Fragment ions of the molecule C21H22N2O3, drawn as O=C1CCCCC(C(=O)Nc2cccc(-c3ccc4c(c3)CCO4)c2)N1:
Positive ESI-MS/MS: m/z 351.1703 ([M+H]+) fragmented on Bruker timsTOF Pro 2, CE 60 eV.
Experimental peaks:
M/Z|Rel. Int. [%]
67.0546|75
69.0702|27
84.0809|100
94.0656|24
95.0492|29
112.0757|27
152.0628|35
165.0707|26
167.0838|29
177.0693|20
195.0808|37
212.1073|27
Ion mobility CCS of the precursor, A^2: 193.8
